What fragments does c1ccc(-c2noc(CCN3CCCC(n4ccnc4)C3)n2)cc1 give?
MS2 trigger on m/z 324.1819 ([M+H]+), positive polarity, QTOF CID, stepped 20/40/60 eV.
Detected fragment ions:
# S over 30%
96.0814 [C6H10N+],256.1459 [C15H18N3O+]
# M 5 to 30%
77.0393 [C6H5+],131.0607 [C8H7N2+],145.0400 [C8H5N2O+],324.1824 [C18H22N5O+]
# W up to 5%
214.1342 [C13H16N3+]
CCS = 171.4
